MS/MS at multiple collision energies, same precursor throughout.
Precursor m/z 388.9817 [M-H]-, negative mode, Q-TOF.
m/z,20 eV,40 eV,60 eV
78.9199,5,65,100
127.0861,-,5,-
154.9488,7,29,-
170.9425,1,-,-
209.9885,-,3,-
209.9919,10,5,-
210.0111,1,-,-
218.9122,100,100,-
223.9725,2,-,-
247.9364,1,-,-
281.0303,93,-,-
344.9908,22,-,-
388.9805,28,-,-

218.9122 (C6H4BrO2S-) is most intense at low collision energy but is overtaken by 78.9199 (Br-) at high collision energy.
Question: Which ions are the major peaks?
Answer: 344.9908 C12H14BrN2O3S-, 218.9122 C6H4BrO2S-, 154.9488 C6H4Br-, 78.9199 Br-
Question: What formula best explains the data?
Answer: C13H15BrN2O5S
Question: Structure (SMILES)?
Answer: CN(CC(=O)NC1CC1)S(=O)(=O)c1cc(Br)cc(C(=O)O)c1
